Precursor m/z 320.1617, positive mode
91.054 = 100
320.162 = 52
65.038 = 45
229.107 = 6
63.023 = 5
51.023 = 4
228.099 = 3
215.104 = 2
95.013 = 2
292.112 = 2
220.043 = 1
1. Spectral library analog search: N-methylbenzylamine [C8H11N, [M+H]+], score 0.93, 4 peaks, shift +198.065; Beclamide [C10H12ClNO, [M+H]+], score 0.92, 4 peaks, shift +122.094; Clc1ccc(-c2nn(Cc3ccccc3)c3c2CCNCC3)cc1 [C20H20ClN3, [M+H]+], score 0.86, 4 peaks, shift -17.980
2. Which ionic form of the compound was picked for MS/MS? [M+H]+
3. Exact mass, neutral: 319.1545
4. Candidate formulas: C9H18F5N7 (+0.1 ppm), C17H17N7 (-0.4 ppm), C14H26NO5P (-1.4 ppm), C8H23ClFN7O3 (+2.9 ppm), C16H21F4NO (-4.7 ppm); 16 CHNOPSFCl formulas within 5 ppm
5. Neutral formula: C17H17N7
6. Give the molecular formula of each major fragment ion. 229.107 C10H11N7+, 91.054 C7H7+
7. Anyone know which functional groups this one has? benzene ring, imidazole, pyrazole, pyrimidine
8. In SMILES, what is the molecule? c12ncnc(N)c1nc(-n1nc(C)cc1C)n2Cc1ccccc1
9. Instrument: Orbitrap ID-X, MSn scans merged into one pseudo-MS2
10. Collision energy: NCE 20/40/45/60 merged
